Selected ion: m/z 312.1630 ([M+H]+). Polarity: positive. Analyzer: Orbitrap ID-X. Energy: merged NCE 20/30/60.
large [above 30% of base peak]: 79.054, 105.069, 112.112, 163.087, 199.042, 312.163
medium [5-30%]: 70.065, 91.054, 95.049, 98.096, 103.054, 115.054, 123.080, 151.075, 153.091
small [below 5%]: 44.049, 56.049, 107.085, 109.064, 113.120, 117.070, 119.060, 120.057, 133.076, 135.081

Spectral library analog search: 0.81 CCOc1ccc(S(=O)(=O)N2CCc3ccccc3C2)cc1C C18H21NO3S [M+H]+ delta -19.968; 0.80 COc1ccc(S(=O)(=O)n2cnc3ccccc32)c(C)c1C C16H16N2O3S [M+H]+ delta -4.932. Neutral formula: C16H25NO3S. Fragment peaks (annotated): 199.042 C9H11O3S+; 123.080 C8H11O+; 112.112 C7H14N+; 105.069 C8H9+; 103.054 C8H7+; 98.096 C6H12N+; 91.054 C7H7+; 79.054 C6H7+. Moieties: methoxy; sulfonamide; benzene ring; piperidine. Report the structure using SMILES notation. COc1c(C)cc(S(=O)(=O)N2CC(C)CC(C)C2)cc1C. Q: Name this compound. 1-[(4-methoxy-3,5-dimethylphenyl)sulfonyl]-3,5-dimethylpiperidine.
